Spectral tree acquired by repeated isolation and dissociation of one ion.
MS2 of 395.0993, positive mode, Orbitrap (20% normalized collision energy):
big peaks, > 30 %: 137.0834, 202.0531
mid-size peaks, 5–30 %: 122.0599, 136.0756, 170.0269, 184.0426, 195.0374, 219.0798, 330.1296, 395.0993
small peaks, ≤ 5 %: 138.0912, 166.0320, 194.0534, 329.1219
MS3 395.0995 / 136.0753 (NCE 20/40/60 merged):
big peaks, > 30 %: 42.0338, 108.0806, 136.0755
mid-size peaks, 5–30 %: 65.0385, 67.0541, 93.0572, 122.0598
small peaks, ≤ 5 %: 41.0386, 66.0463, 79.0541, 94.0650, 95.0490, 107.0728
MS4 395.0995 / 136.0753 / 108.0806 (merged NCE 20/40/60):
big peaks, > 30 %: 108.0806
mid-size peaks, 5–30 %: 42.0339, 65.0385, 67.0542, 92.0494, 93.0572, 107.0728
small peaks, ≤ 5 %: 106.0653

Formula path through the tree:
C14H18F3N4O4S+, minus C6H8F3N3O3S gives C8H10NO+, minus CO gives C7H10N+
Adduct: [M+H]+
Formula: C14H17F3N4O4S
Smiles: CNC(=O)C1CCS(=O)(=O)C12CN(C(=O)c1n[nH]c(C(F)(F)F)c1C)C2
